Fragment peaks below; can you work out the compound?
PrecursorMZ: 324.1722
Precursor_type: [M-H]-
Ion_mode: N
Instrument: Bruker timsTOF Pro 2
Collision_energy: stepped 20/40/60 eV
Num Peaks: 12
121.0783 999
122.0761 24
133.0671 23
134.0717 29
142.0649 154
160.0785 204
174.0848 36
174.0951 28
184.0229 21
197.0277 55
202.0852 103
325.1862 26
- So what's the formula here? C19H23N3O2
- SMILES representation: Cc1ccc(NC(=O)NCC2(c3ccccc3)CC(O)C2)c(C)n1
